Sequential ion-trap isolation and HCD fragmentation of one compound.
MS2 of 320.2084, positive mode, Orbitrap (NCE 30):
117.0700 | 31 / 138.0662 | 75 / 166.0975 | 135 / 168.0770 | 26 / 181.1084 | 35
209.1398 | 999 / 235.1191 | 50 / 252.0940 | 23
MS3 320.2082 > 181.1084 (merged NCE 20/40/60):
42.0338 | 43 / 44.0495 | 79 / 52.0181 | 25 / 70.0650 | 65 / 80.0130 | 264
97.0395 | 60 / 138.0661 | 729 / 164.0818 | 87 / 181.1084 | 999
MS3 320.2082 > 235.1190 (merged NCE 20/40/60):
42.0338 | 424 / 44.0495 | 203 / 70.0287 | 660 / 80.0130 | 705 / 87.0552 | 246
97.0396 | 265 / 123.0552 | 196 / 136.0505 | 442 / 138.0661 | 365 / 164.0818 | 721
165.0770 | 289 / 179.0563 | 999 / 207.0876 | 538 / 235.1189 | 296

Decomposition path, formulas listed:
C16H26N5O2+ -(C8H13NO)-> C8H13N4O+
C16H26N5O2+ -(C5H11N)-> C11H15N4O2+
1. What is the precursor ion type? [M+H]+
2. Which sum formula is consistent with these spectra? C16H25N5O2
3. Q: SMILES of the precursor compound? CCOc1ccc(N2CCN(C(=O)NC3CCCC3)CC2)nn1
